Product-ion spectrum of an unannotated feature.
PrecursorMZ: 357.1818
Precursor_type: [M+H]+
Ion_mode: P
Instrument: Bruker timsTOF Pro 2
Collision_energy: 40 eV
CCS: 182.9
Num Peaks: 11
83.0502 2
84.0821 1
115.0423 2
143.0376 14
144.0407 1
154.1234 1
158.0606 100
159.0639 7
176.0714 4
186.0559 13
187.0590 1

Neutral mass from [M+H]+: 357.1818 - 1.0073 = 356.1745 Da.
For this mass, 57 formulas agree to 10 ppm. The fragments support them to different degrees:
C13H24N8O2S +0.6 ppm, 90%
C20H24N2O4 +2.6 ppm, 92%
C14H25N6O3P +5.5 ppm, 90%
The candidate C20H24N2O4 wins on explained fragment intensity; error +2.6 ppm, RDBE 10.
Consistent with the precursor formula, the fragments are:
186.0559 C11H8NO2+, loss of C9H17NO2
158.0606 C10H8NO+, loss of C10H17NO3
143.0376 C9H5NO+, loss of C11H20NO3
Best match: N1(C(=O)c2cc3ccccc3c(OC)n2)CC(C)(C)OC2(CCOC2)C1 [C20H24N2O4]
